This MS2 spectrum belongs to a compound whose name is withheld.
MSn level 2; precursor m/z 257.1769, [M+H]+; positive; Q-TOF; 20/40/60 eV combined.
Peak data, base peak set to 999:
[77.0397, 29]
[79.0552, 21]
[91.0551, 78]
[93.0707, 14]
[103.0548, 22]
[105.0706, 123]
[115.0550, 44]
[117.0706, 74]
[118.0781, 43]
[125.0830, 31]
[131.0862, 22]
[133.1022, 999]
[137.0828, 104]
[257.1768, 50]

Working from [M+H]+: M = 257.1769 - 1.0073 = 256.1696 Da.
Only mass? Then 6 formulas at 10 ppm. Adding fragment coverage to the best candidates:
C12H21FN4O -1.2 ppm, 90%
C15H20N4 +3.2 ppm, 100%
C12H24N4S -9.9 ppm, 90%
We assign C15H20N4, which fits the MS/MS peaks best (+3.2 ppm; RDBE = 8).
Fragments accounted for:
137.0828 C6H9N4+, loss of C9H12
133.1022 C10H13+, loss of C5H8N4
125.0830 C5H9N4+, loss of C10H12
118.0781 C9H10+, loss of C6H11N4
117.0706 C9H9+, loss of C6H12N4
115.0550 C9H7+, loss of C6H14N4
105.0706 C8H9+, loss of C7H12N4
91.0551 C7H7+, loss of C8H14N4; benzyl/tropylium
Substructures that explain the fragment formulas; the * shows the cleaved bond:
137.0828 *CNc1nnc(C)c(C)n1
133.1022 *Cc1c(C)cc(C)cc1C
125.0830 *Nc1nnc(C)c(C)n1
118.0781 *c1c(C)cc(C)cc1C
Assigned: 5,6-dimethyl-N-[(2,4,6-trimethylphenyl)methyl]-1,2,4-triazin-3-amine / C15H20N4 / Cc1cc(C)c(CNc2nnc(C)c(C)n2)c(C)c1
